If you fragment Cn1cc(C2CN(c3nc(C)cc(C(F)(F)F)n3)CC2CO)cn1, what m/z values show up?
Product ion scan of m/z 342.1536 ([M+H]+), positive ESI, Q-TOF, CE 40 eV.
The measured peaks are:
mz: 242.090,190.059,170.053,153.103,147.092,135.092,121.076,95.061
Rel. Int.: 0.07,1.00,0.08,0.11,0.08,0.10,0.05,0.11
